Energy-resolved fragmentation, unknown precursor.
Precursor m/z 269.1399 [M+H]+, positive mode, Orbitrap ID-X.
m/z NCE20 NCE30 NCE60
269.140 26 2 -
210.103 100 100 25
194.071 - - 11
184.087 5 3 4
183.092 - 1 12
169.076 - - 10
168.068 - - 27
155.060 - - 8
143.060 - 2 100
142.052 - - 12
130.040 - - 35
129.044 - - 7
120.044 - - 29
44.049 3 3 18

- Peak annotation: 210.103 C13H12N3+; 194.071 C12H8N3+; 183.092 C12H11N2+; 130.040 C7H4N3+; 44.049 C2H6N+
- Elemental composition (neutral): C15H16N4O
- Identify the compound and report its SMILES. CC(=O)NC(C)c1cnn(-c2ccc(C#N)cc2)c1C
